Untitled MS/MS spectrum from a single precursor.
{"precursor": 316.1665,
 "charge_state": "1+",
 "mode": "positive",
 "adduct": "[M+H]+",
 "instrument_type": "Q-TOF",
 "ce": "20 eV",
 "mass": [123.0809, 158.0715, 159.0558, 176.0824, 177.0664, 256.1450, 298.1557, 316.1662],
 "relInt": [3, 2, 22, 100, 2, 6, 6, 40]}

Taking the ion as [M+H]+, the neutral mass is 316.1665 - 1.0073 = 315.1592 Da.
Note: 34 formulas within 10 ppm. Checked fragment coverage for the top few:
C15H26NO4P -2.3 ppm, 100%
C16H26ClNO3 -2.8 ppm, 99%
C17H21N3O3 +3.0 ppm, 100%
Candidate C17H21N3O3 preferred (+3.0 ppm, RDBE 9); candidates such as C15H26NO4P achieve the same coverage only with more heteroatom kinds.
How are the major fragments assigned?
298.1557 C17H20N3O2+, loss of water (H2O)
256.1450 C15H18N3O+, loss of acetic acid (C2H4O2)
176.0824 C9H10N3O+, loss of C8H12O2
159.0558 C9H7N2O+, loss of C8H15NO2
Structural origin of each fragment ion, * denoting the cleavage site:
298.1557 *C(=O)CC1(NC(=O)c2cn3ccc(C)cc3n2)CCCCC1
256.1450 *C1(NC(=O)c2cn3ccc(C)cc3n2)CCCCC1
176.0824 *NC(=O)c1cn2ccc(C)cc2n1
159.0558 *C(=O)c1cn2ccc(C)cc2n1
The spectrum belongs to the C17H21N3O3 compound Cc1ccn2cc(C(=O)NC3(CC(=O)O)CCCCC3)nc2c1.
